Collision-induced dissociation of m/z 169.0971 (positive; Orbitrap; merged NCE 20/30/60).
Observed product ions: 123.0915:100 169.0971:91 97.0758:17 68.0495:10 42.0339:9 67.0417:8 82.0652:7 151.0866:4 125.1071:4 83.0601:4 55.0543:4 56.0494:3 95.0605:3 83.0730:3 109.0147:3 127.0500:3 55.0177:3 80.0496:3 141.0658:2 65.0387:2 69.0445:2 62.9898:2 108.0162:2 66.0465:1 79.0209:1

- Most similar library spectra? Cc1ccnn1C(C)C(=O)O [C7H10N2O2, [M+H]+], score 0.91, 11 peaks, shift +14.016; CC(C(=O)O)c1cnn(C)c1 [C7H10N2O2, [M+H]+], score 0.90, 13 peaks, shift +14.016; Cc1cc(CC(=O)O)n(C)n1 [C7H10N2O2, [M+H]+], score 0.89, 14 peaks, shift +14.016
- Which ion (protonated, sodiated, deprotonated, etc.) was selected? [M+H]+
- What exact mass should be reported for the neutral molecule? 168.0899
- Formula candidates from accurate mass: C8H12N2O2 (-0.3 ppm)
- Give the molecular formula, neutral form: C8H12N2O2
- Parent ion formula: C8H13N2O2+
- Exercise: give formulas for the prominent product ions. 151.0866 C8H11N2O+, 123.0915 C7H11N2+, 97.0758 C5H9N2+
- What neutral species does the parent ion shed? H2O (water) to 151.0866; CH2O2 (formic acid (or H2O + CO)) to 123.0915
- Groups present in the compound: carboxylic acid, pyrazole
- Report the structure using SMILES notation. Cc1n[nH]c(C)c1C(C)C(=O)O
